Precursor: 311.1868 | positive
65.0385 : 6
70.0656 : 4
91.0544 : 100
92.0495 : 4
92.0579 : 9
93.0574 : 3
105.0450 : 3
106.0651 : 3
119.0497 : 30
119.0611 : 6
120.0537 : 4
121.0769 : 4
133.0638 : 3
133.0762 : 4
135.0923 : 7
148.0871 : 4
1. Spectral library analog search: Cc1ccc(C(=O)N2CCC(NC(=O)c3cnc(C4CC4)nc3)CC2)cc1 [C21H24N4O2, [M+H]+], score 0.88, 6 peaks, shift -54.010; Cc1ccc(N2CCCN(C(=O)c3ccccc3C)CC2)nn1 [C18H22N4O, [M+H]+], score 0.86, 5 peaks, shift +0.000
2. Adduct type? [M+H]+
3. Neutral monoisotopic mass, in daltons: 310.1794
4. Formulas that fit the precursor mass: C18H22N4O (+0.5 ppm), C11H27N4O4P (+8.2 ppm), C14H28ClFN2O2 (-9.1 ppm), C18H27FOS (+9.2 ppm); 23 CHNOPSFCl formulas within 10 ppm
5. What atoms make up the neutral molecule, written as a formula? C18H22N4O
6. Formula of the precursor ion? C18H23N4O+
7. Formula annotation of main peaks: 148.0871 C8H10N3+, 135.0923 C8H11N2+, 121.0769 C7H9N2+, 119.0611 C7H7N2+, 119.0497 C8H7O+, 92.0495 C6H6N+, 91.0544 C7H7+, 65.0385 C5H5+
8. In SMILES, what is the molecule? Cc1cccc(C(=O)Nc2ccc(N3CCN(C)CC3)cn2)c1
9. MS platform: Bruker timsTOF Pro 2
10. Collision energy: 60 eV
11. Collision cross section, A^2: 182.2
